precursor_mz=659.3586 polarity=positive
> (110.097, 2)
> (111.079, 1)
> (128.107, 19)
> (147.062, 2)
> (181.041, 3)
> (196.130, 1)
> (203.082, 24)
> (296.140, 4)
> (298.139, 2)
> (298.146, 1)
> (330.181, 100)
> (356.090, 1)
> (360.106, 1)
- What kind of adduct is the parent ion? [2M+H]+
- Identify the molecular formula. C18H23N3O3
- Fragmentation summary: 330.181 C18H24N3O3+; 296.140 C17H18N3O2+; 203.082 C11H11N2O2+; 128.107 C7H14NO+
- Connectivity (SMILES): O=C(CCCc1ccc2[nH]c(=O)[nH]c2c1)N1CC(C2CCOC2)C1
- Instrument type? Bruker timsTOF Pro 2
- Collision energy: 20/40/60 eV combined
- CCS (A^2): 239.3
